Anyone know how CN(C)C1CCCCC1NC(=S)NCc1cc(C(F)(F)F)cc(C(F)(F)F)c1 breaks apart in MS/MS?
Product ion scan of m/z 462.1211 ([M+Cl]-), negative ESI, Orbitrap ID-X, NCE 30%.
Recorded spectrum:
  266.028 [106]
  392.156 [117]
  426.145 [999]
